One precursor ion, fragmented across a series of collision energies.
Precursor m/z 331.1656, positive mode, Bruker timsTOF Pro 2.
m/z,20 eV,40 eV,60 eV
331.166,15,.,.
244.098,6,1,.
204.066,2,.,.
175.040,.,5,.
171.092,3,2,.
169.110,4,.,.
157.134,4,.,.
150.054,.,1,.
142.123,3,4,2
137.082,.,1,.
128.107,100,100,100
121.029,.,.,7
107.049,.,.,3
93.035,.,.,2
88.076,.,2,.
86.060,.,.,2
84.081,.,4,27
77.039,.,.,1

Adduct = [M+H]+
Formula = C18H22N2O4
Smiles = C1COCCN1C(C)(C)CNC(=O)c1coc2ccccc2c1=O
Name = N-[2-methyl-2-(morpholin-4-yl)propyl]-4-oxo-4H-chromene-3-carboxamide
